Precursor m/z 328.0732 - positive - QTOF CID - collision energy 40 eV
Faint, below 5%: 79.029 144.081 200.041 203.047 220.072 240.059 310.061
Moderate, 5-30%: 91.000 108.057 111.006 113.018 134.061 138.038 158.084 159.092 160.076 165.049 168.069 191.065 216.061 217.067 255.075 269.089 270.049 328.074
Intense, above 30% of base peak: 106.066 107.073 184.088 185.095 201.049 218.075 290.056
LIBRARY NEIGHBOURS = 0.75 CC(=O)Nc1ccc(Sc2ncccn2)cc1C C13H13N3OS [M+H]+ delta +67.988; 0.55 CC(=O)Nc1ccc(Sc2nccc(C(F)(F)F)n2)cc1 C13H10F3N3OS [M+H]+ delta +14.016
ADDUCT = [M+H]+
FORMULA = C14H12F3N3OS
FRAGMENTS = 290.056 C14H10F2N3S+; 270.049 C14H9FN3S+; 201.049 C11H9N2S+; 138.038 C7H8NS+; 134.061 C8H8NO+; 111.006 C3H2F3O+; 107.073 C7H9N+; 106.066 C7H8N+
SMILES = Cc1cc(Sc2ncccn2)ccc1NC(=O)CC(F)(F)F
